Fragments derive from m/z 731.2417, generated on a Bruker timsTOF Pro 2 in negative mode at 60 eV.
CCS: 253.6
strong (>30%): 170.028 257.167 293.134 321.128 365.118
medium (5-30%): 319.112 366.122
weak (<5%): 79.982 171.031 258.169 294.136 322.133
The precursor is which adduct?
[2M-H]-
Elemental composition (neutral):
C17H22N2O5S
Identified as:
1-(3-methyl-4-sulfamoylbenzoyl)-octahydro-1H-indole-2-carboxylic acid
Give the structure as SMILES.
Cc1cc(C(=O)N2C(C(=O)O)CC3CCCCC32)ccc1S(N)(=O)=O
